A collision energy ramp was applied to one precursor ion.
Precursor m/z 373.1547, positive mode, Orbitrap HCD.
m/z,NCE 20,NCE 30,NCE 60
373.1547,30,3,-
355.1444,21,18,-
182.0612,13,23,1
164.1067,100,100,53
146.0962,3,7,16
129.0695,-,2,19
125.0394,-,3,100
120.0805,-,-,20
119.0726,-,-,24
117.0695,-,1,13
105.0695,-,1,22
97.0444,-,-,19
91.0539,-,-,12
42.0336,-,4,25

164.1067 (C10H14NO+) rules the low-energy spectrum, and 125.0394 (C7H6FO+) rules the high-energy one.
adduct: [M+H]+
formula: C20H21FN2O4
smiles: C(=O)(CNC(=O)COc1ccc(F)cc1)N1CCOC(c2ccccc2)C1
